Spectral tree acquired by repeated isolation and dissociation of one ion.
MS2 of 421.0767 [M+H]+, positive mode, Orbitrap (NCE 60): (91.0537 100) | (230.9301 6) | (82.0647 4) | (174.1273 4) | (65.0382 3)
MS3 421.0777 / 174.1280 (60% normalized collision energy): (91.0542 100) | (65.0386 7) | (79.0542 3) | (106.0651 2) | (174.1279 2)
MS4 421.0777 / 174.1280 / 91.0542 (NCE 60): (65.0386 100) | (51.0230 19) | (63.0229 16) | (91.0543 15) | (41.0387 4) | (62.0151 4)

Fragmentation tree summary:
C19H22IN2O+, minus C7H6INO gives C12H16N+, minus C5H9N gives C7H7+
Formula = C19H21IN2O
Class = Benzylpiperidines
Smiles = O=C(NC1CCN(Cc2ccccc2)CC1)c1ccc(I)cc1
Name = 4-IBP
